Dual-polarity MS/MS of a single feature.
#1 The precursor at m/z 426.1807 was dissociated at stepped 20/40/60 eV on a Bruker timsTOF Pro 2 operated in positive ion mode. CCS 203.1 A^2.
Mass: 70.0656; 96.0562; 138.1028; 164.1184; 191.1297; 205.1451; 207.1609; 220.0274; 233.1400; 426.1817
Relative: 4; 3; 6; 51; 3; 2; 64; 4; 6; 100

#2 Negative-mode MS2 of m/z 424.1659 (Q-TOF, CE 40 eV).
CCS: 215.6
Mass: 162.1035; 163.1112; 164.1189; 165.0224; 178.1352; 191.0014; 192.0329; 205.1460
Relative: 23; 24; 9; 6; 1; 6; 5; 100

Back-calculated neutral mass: 425.1734 from 426.1807 as [M+H]+, 425.1732 from 424.1659 as [M-H]-.
formula	C21H24ClN7O
fragments	from the [M+H]+ precursor, 233.1400 C12H17N4O+; 207.1609 C11H19N4+; 164.1184 C9H14N3+; 138.1028 C7H12N3+; 70.0656 C4H8N+
smiles	CC1c2nnc(C3CCCC3)n2CCN1C(=O)Nc1cnn(-c2ccccc2Cl)c1
